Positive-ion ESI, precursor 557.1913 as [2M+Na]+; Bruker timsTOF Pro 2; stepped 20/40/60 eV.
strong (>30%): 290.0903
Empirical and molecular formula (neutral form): C15H13N3O2.
